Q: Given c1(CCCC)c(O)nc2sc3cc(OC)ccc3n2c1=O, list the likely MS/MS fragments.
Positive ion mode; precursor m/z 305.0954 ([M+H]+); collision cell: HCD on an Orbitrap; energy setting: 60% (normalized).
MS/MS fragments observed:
(207.022, 2) C9H7N2O2S+, (193.043, 3), (125.059, 9), (83.012, 7), (68.997, 4), (57.070, 100) C4H9+, (41.038, 3) C3H5+
